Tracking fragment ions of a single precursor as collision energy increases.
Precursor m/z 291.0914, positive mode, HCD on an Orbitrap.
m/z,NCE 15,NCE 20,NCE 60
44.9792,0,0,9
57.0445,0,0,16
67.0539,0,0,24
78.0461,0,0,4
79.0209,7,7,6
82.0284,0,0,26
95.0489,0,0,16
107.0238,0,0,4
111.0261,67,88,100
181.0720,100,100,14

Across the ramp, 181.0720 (C7H9N4O2+) is the base peak at the low end and 111.0261 (C6H7S+) at the high end.
Adduct	[M+H]+
Fragments	181.0720 C7H9N4O2+, 111.0261 C6H7S+
Formula	C13H14N4O2S
Smiles	c1(C#N)c(NC(C)c2ccsc2)n(C)c(=O)n(C)c1=O
